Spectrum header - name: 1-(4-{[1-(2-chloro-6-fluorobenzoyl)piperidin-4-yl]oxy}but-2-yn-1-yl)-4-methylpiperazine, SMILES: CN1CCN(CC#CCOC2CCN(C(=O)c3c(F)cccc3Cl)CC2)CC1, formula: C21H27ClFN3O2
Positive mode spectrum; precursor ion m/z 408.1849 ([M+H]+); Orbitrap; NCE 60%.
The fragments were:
42.034 (int. 6) = C2H4N+
56.049 (int. 6) = C3H6N+
58.065 (int. 39) = C3H8N+
67.054 (int. 2) = C5H7+
70.065 (int. 93) = C4H8N+
82.065 (int. 3) = C5H8N+
94.065 (int. 4) = C6H8N+
97.076 (int. 7) = C5H9N2+
98.084 (int. 11) = C5H10N2+
99.091 (int. 7) = C5H11N2+
100.099 (int. 5) = C5H12N2+
108.081 (int. 7) = C7H10N+
113.107 (int. 30) = C6H13N2+
156.985 (int. 100) = C7H3ClFO+
186.012 (int. 2) = C8H6ClFNO+
240.059 (int. 6) = C12H12ClFNO+
